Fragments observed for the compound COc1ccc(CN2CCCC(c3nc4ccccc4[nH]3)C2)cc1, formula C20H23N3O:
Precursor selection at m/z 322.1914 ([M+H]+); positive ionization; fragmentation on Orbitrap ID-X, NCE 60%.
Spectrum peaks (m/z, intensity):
{"masses": [185.108, 173.108, 145.076, 121.065, 95.049, 91.054],
 "heights": [3, 4, 5, 100, 4, 18]}
